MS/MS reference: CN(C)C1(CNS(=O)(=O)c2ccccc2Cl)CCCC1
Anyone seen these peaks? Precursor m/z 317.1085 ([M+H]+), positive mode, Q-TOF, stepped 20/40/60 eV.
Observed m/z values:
74.0151   4
75.0229   15
77.0386   6
79.0544   13
81.0699   23
96.0812   6
111.0000   100
126.1280   4
139.0062   12
158.9668   3
174.9620   45
191.9878   4
203.9886   38
272.0512   38
317.1092   86
Collision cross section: 168.2
